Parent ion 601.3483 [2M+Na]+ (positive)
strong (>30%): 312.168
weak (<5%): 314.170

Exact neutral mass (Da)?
289.1790
Anyone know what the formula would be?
C16H23N3O2
Which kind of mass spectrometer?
Bruker timsTOF Pro 2
CE:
20 eV
CCS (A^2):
235.7
